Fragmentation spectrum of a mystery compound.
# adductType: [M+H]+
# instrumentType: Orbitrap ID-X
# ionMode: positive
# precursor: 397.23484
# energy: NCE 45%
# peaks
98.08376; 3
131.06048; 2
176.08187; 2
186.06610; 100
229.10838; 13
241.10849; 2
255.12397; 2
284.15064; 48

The [M+H]+ assignment implies a neutral mass of 397.23484 - 1.0073 = 396.2276 Da.
Formula: C21H28N6O2, +0.5 ppm, RDBE 11 (one of 29 candidates at 5 ppm).
Fragment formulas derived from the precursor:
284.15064 C15H18N5O+, loss of C6H11NO
229.10838 C12H13N4O+, loss of C9H16N2O
186.06610 C10H8N3O+, loss of C11H21N3O
Annotated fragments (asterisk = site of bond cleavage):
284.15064 *CN1CCN(C(=O)c2ccc3c(NC)ncnc3c2)CC1
186.06610 *C(=O)c1ccc2c(NC)ncnc2c1
ID: C(=O)(CN1CCN(C(=O)c2ccc3c(NC)ncnc3c2)CC1)N1CCCCC1  FORMULA: C21H28N6O2
